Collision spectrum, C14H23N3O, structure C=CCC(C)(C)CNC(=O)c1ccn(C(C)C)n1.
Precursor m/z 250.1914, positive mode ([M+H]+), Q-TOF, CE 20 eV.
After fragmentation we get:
95.024 9 C4H3N2O+
137.071 100 C7H9N2O+
154.098 7 C7H12N3O+
166.098 13 C8H12N3O+
250.192 35 C14H24N3O+
CCS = 160.8
